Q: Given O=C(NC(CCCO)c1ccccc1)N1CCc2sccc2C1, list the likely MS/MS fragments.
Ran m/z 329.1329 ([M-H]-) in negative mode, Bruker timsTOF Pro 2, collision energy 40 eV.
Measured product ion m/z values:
m/z	134.0614	138.0381	111.0271	109.0116	136.0240	123.0155	104.0521	138.0424	111.0248	160.0764	143.0630	159.0536	118.0659	132.0464	164.0160	142.0695	129.0744	136.0871	142.0648
Abund	100	76	61	49	43	42	29	18	16	14	10	9	8	8	8	6	4	2	2
label	C8H8NO-	C7H8NS-	C6H7S-	C6H5S-	C7H6NS-	C6H5NS-	C7H6N-	-	-	C10H10NO-	C9H7N2-	-	C8H8N-	C8H6NO-	C8H6NOS-	-	-	-	C10H8N-
